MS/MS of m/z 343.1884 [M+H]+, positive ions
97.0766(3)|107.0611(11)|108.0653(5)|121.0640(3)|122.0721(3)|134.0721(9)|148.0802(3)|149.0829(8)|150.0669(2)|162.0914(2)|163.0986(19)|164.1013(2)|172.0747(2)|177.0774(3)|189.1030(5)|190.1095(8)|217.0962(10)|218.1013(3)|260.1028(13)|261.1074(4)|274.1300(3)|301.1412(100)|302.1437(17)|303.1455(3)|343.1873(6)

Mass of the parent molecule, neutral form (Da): 342.1804. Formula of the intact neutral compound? C17H22N6O2. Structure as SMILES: C=CCn1c(=O)c2c(nc(-n3nc(C)cc3C)n2C(C)C)n(C)c1=O. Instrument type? Bruker timsTOF Pro 2. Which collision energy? stepped 20/40/60 eV. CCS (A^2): 185.9.
